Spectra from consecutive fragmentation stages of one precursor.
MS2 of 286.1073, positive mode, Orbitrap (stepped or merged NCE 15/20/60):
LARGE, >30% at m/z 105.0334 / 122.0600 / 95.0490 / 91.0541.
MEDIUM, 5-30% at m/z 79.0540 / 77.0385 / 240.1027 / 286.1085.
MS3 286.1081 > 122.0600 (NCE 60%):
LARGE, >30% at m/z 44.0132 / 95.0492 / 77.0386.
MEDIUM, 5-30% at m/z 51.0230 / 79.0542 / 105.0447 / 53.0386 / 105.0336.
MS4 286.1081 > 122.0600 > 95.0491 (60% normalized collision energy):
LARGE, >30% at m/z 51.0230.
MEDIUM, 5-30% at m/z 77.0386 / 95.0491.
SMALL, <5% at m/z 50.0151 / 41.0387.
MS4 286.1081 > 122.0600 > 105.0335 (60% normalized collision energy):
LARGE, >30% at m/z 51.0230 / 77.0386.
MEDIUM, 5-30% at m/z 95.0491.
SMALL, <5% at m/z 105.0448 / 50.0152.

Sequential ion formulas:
C16H16NO4+ -(C9H8O3)-> C7H8NO+ -(CHN)-> C6H7O+
C16H16NO4+ -(C9H8O3)-> C7H8NO+ -(H3N)-> C7H5O+
{"adduct": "[M+H]+", "formula": "C16H15NO4", "class": "Benzenoids > Benzene and substituted derivatives > Benzoic acids and derivatives", "smiles": "O=C(NC(c1ccccc1)C(O)C(=O)O)c1ccccc1"}
